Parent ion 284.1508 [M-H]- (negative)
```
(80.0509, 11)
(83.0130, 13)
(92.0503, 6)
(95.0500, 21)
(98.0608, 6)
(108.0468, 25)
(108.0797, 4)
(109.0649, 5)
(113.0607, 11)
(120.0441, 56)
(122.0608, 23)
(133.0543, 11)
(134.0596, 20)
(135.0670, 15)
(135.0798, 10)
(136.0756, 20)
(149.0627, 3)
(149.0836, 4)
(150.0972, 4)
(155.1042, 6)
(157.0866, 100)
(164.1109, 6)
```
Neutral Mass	285.1576
Candidate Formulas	C10H19F4N5 (+1.5 ppm), C14H23NO5 (+1.6 ppm), C11H24FNO6 (-2.4 ppm), C12H20FN5O2 (-7.1 ppm), C13H24N3O2P (-8.9 ppm); 13 CHNOPSFCl formulas within 10 ppm
Formula	C14H23NO5
Smiles	CC1OC(C)C(C(=O)N2CCOC(CC(=O)O)C2)C1C
Name	2-[4-(2,4,5-trimethyloxolane-3-carbonyl)morpholin-2-yl]acetic acid
Instrument	Bruker timsTOF Pro 2
Collision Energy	60 eV
